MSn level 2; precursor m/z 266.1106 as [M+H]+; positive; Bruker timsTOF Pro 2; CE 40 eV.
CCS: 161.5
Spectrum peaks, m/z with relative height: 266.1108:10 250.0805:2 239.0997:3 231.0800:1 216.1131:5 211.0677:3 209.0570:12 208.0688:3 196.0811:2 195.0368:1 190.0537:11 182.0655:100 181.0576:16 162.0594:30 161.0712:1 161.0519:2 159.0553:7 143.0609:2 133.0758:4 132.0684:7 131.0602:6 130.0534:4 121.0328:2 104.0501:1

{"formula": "C13H13F2N3O", "name": "N-cyclopropyl-2-(difluoromethyl)-1-methyl-1H-1,3-benzodiazole-5-carboxamide", "smiles": "Cn1c(C(F)F)nc2cc(C(=O)NC3CC3)ccc21"}
